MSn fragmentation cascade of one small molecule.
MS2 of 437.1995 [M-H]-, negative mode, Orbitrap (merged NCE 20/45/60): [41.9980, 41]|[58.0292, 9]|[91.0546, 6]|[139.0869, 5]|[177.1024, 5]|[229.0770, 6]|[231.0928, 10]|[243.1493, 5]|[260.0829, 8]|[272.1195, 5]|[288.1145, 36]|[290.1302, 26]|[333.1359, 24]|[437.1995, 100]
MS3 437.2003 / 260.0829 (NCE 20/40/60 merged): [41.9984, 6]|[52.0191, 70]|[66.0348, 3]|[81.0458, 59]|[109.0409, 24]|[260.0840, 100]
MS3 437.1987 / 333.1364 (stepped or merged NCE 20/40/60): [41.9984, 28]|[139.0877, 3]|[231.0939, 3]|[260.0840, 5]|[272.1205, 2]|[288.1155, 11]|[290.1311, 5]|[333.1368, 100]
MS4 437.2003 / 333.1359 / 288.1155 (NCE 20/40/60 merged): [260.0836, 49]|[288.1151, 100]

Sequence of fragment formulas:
C24H26FN4O3-, minus C8H16FNO2 gives C16H10N3O-
C24H26FN4O3-, minus C8H8 gives C16H18FN4O3-
Formula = C24H27FN4O3
Smiles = O=C(CN1CCC2(CC1)NC(=O)N(Cc1ccc(F)cc1)C2=O)NCCc1ccccc1
